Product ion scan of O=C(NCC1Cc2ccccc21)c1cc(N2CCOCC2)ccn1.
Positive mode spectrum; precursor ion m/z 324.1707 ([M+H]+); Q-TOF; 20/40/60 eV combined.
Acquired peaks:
Peak m/z | Height | assignment
:--- | :--- | :---
324.171 | 100 | C19H22N3O2+
208.109 | 5 | C10H14N3O2+
163.087 | 63 | C9H11N2O+
135.092 | 3 | C8H11N2+
117.070 | 56 | C9H9+
115.054 | 44 | C9H7+
92.052 | 6 | 
91.054 | 22 | C7H7+
Ion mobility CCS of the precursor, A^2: 176.3
